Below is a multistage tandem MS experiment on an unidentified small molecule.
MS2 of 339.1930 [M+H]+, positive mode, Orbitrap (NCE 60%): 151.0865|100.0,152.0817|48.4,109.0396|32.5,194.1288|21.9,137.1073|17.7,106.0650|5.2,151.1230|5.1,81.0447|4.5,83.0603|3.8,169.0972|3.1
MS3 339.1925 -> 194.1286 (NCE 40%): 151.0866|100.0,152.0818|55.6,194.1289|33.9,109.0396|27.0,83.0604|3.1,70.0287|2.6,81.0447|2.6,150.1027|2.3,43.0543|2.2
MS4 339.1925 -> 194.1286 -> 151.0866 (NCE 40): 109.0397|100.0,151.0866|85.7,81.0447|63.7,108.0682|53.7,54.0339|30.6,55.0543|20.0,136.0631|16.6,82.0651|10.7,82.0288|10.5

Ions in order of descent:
C18H23N6O+ -(C8H7N3)-> C10H16N3O+ -(C2H5N)-> C8H11N2O+
Proposed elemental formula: C18H22N6O. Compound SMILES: c1cccc(-c2cn(CCNC(=O)c3cc(C(C)C)nn3C)nn2)c1.
